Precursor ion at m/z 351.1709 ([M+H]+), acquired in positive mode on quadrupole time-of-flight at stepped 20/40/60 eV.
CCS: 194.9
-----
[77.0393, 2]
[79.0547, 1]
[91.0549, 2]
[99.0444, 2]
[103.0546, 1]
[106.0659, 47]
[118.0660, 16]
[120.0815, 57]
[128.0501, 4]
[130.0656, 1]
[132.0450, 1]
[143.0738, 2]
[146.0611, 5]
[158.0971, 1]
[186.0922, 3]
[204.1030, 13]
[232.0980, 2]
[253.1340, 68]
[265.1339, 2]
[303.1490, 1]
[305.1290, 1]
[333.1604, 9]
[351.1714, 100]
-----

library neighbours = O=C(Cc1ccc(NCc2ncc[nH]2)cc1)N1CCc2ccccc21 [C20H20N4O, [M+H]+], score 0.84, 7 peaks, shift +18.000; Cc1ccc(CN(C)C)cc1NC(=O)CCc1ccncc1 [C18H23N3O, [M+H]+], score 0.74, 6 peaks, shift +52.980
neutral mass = 350.1630
candidate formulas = C14H28ClN4O2P (-0.6 ppm), C21H22N2O3 (+1.7 ppm), C13H23FN4O6 (+9.9 ppm); 58 CHNOPSFCl formulas within 10 ppm
formula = C21H22N2O3
precursor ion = C21H23N2O3+
fragments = 253.1340 C16H17N2O+, 120.0815 C8H10N+, 106.0659 C7H8N+
rdbe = 12
smiles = O=C(Nc1ccc(CC(=O)N2CCc3ccccc32)cc1)C1CCOC1
